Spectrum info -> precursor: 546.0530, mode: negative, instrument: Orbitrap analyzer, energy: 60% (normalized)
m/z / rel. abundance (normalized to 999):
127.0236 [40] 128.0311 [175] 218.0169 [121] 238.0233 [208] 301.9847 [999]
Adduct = [M+Cl]-
Neutral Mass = 511.0832
Formula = C24H21ClF3NO4S
Smiles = Fc1ccc(C(C)N(c2cc(F)ccc2F)S(=O)(=O)c2ccc(Cl)cc2)c(CCCC(=O)O)c1
